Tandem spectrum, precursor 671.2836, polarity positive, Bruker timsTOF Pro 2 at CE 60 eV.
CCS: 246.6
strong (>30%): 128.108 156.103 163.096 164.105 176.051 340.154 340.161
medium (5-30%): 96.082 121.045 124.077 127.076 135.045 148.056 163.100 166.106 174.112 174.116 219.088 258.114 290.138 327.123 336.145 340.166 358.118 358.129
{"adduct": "[2M+H]+", "neutral_mass": "335.1369", "formula": "C17H21NO6", "fragments": "258.114 C15H16NO3+, 174.112 C8H16NO3+, 163.100 C10H13NO+, 156.103 C8H14NO2+, 135.045 C8H7O2+, 128.108 C7H14NO+, 124.077 C7H10NO+, 96.082 C6H10N+", "smiles": "C1N(C(=O)Cc2ccc3c(c2)OCO3)CCCC1(COC)C(=O)O"}
